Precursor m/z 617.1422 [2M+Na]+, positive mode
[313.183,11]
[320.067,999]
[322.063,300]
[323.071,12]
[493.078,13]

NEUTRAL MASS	297.0768
FORMULA	C14H16ClNO4
RDBE	7
INSTRUMENT	Bruker timsTOF Pro 2
COLLISION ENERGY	20/40/60 eV combined
CCS	249.7
